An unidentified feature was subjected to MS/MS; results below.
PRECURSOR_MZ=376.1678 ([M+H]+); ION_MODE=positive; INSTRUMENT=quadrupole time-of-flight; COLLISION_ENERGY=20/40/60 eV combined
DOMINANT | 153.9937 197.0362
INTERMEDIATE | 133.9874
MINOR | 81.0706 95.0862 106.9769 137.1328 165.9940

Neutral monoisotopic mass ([M+H]+): 376.1678 - 1.0073 = 375.1605 Da
84 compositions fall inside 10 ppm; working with C17H24F3N3OS (+3.5 ppm; RDBE 6).
Observed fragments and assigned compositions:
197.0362 C6H8F3N2S+, loss of C11H17NO
153.9937 C4H3F3NS+, loss of C13H22N2O
133.9874 C4H2F2NS+, loss of C13H23FN2O
81.0706 C6H9+, loss of C11H16F3N3OS
The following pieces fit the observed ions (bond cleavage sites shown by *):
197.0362 *N(C)Cc1nc(C(F)(F)F)cs1
153.9937 *c1nc(C(F)(F)F)cs1
81.0706 *C1(*)CCCCC1
Match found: C17H24F3N3OS / FC(F)(F)c1csc(CN(C)C(=O)NC2CCCC23CCCCC3)n1
